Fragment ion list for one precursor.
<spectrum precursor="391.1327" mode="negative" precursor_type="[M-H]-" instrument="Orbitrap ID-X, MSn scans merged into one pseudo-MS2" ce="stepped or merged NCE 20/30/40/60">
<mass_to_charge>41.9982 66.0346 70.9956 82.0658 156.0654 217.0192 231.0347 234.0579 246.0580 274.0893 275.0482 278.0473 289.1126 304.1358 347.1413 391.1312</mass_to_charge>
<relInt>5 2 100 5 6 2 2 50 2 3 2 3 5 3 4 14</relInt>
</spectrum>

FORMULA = C19H24N2O5S
SMILES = c1(C(=O)NC(CC(C)C)C(=O)O)sc(-c2ccc(OC)c(OC)c2)nc1C
NAME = EiM08-12818
